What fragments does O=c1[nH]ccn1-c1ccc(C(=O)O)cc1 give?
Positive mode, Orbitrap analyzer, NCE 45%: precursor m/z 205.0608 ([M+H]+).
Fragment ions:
> 91.054 100
> 118.065 72
> 161.071 51 [C9H9N2O+]
> 116.049 45
> 105.033 33 [C7H5O+]
> 131.060 31 [C8H7N2+]
> 159.055 31 [C9H7N2O+]
> 117.057 29
> 177.066 23 [C9H9N2O2+]
> 106.065 22
> 133.076 21 [C8H9N2+]
> 187.050 19 [C10H7N2O2+]
> 104.049 19
> 132.068 16 [C8H8N2+]
> 83.024 16 [C3H3N2O+]
> 160.063 15 [C9H8N2O+]
